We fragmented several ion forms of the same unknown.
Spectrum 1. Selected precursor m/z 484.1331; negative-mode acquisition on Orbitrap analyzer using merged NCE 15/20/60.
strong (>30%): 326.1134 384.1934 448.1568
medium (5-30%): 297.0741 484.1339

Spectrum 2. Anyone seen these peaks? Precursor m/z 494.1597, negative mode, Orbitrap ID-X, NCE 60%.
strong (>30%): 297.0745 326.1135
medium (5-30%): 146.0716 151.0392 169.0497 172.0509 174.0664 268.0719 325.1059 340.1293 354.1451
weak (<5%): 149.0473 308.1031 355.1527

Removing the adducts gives 449.1637 from 484.1331 as [M+Cl]-, 449.1615 from 494.1597 as [M+HCOO]-.
formula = C21H27N3O6S
fragments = from the [M+HCOO]- precursor, 354.1451 C19H20N3O4-, 174.0664 C9H8N3O-, 146.0716 C8H8N3-
smiles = CCOc1cc(C(=O)Nc2ccc3c(c2)N(C)S(=O)(=O)N3C)cc(OCC)c1OCC
